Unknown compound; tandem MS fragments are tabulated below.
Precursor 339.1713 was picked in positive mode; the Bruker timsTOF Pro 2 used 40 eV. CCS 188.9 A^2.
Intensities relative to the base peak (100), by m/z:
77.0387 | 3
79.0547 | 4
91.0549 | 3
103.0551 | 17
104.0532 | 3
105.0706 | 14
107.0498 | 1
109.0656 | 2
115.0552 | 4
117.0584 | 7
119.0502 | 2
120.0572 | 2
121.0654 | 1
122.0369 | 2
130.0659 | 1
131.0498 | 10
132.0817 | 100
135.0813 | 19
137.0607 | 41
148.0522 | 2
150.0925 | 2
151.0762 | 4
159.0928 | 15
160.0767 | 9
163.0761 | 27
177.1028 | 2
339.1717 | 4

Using [M+H]+, the arithmetic 339.1713 - 1.0073 gives 338.1640 Da for M.
Filtering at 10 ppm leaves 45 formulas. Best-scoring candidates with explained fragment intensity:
C17H23FN2O4 -0.5 ppm, 99%
C20H22N2O3 +2.9 ppm, 99%
C15H23ClN6O +5.4 ppm, 99%
C17H26N2O3S -7.1 ppm, 100%
Result: C20H22N2O3 (+2.9 ppm, RDBE 11). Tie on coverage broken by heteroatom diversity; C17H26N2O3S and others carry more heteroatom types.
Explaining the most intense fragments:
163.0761 C10H11O2+, loss of C10H12N2O
160.0767 C10H10NO+, loss of C10H13NO2
159.0928 C10H11N2+, loss of C10H12O3
137.0607 C8H9O2+, loss of C12H14N2O
135.0813 C9H11O+, loss of C11H12N2O2
132.0817 C9H10N+, loss of C11H13NO3
131.0498 C9H7O+, loss of C11H16N2O2
105.0706 C8H9+, loss of C12H14N2O3
103.0551 C8H7+, loss of C12H16N2O3
For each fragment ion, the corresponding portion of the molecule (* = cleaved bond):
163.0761 *C1COc2c(cccc2OC)C1
160.0767 *C(=O)c1ccc2c(n1)CCCC2
135.0813 *c1cccc2c1OCC(*)C2
132.0817 *c1ccc2c(n1)CCCC2
All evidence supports C20H22N2O3 with the connectivity c1ccc(OC)c2c1CC(NC(=O)c1ccc3c(n1)CCCC3)CO2.
